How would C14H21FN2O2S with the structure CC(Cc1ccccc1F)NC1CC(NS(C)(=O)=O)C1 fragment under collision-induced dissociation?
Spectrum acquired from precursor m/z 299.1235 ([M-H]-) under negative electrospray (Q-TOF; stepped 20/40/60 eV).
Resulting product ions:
strong (>30%): 93.9966 [CH4NO2S-] 109.0460 [C7H6F-] 120.0126 [C3H6NO2S-] 299.1236 [C14H20FN2O2S-]
medium (5-30%): 77.9779 [CH2O2S-] 78.9733 [HNO2S-] 78.9856 [CH3O2S-] 104.9887 [C2H3NO2S-] 146.0283 [C5H8NO2S-] 163.0538 [C5H11N2O2S-] 189.0705 [C7H13N2O2S-]
weak (<5%): 132.0829
